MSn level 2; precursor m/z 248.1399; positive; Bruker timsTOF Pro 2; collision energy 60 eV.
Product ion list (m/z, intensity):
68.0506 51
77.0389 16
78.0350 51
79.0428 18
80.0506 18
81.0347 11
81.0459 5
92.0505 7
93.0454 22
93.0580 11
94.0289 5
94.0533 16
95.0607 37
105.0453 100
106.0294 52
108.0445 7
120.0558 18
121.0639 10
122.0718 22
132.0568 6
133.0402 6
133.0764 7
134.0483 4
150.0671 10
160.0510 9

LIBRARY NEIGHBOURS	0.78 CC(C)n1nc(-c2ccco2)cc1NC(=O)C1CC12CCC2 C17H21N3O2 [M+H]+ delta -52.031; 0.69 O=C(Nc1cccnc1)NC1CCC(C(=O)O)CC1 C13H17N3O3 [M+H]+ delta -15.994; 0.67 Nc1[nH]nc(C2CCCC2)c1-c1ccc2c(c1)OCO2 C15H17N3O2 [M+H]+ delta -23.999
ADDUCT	[M+H]+
NEUTRAL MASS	247.1321
FORMULA	C13H17N3O2
FRAGMENTS	150.0671 C7H8N3O+, 122.0718 C6H8N3+, 120.0558 C6H6N3+, 105.0453 C6H5N2+, 93.0580 C6H7N+
NAME	N-[3-(furan-2-yl)-1-(propan-2-yl)-1H-pyrazol-5-yl]propanamide
SMILES	CCC(=O)Nc1cc(-c2ccco2)nn1C(C)C
